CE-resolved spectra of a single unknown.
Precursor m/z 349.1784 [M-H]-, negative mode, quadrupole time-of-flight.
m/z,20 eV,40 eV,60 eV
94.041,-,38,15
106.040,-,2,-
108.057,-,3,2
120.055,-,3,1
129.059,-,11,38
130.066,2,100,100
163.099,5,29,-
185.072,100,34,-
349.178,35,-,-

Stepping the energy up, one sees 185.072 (C11H9N2O-) lose its lead to 130.066 (C9H8N-).
{"fragments": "185.072 C11H9N2O-; 163.099 C8H11N4-; 130.066 C9H8N-; 129.059 C9H7N-; 94.041 C4H4N3-", "formula": "C19H22N6O", "smiles": "O=C(NCCc1cc2ccccc2[nH]1)N1CCN(c2cccnn2)CC1", "name": "N-[2-(1H-indol-2-yl)ethyl]-4-(pyridazin-3-yl)piperazine-1-carboxamide"}
